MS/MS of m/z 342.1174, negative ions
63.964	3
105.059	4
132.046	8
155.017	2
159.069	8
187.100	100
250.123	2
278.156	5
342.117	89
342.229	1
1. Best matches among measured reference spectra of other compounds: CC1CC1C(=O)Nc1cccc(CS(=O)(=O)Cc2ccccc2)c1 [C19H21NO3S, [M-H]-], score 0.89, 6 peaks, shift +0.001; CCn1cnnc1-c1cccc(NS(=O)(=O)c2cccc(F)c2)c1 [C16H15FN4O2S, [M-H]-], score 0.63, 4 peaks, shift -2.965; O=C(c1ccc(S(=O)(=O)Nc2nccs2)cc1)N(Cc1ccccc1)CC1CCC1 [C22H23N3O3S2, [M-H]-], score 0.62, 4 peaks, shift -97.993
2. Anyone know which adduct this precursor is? [M-H]-
3. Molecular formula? C19H21NO3S
4. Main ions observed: 187.100 C12H13NO-; 159.069 C10H9NO-; 132.046 C8H6NO-; 105.059 C7H7N-
5. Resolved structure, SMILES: O=C(Nc1cccc(CS(=O)(=O)Cc2ccccc2)c1)C1CCC1
6. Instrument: Bruker timsTOF Pro 2
7. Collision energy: 20/40/60 eV combined
8. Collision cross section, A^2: 182.0
